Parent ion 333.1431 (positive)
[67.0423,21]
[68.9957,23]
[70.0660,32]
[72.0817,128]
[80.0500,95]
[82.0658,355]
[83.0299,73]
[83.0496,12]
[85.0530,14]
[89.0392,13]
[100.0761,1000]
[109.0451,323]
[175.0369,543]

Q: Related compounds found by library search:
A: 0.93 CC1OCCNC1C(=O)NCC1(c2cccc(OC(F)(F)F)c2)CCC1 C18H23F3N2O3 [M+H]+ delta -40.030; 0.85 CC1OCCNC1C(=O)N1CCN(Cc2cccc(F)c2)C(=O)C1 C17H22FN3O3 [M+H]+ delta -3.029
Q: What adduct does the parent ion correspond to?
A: [M+H]+
Q: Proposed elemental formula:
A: C15H19F3N2O3
Q: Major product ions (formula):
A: 175.0369 C8H6F3O+; 100.0761 C5H10NO+; 82.0658 C5H8N+; 80.0500 C5H6N+; 72.0817 C4H10N+; 70.0660 C4H8N+
Q: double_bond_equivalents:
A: 6
Q: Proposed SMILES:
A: CC1OCCNC1C(=O)N(C)Cc1cccc(OC(F)(F)F)c1
Q: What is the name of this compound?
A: (2R,3S)-N,2-dimethyl-N-{[3-(trifluoromethoxy)phenyl]methyl}morpholine-3-carboxamide
Q: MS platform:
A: Bruker timsTOF Pro 2
Q: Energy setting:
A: 60 eV
Q: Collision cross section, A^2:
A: 166.2
